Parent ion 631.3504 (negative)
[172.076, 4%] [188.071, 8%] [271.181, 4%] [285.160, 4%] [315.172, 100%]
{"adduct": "[2M-H]-", "formula": "C18H24N2O3", "precursor_ion": "C36H47N4O6-", "groups": "carboxylic acid; amide; aniline nitrogen; benzene ring; piperidine", "smiles": "CC1CCN(C(=O)CN2CC(CC(=O)O)c3ccccc32)CC1", "instrument": "Bruker timsTOF Pro 2", "collision_energy": "stepped 20/40/60 eV", "ccs": "247.9"}
